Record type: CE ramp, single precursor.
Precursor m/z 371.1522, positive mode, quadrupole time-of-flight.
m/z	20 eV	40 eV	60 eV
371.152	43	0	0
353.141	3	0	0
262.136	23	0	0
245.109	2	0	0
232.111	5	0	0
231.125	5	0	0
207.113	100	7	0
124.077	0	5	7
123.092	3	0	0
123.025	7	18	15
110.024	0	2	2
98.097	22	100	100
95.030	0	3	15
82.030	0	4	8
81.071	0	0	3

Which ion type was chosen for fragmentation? [M+H]+
Annotate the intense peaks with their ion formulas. 262.136 C14H17FN3O+, 98.097 C6H12N+, 95.030 C6H4F+
Formula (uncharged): C19H19FN4O3
What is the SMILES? c1conc1CC(=O)N1CCCCCC1c1noc(-c2ccc(F)cc2)n1
